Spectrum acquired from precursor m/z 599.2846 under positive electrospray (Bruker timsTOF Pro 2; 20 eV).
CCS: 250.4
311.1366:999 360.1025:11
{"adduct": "[2M+Na]+", "formula": "C16H20N2O3", "precursor_ion": "C32H40N4NaO6+", "fragments": "311.1366 C16H20N2NaO3+"}
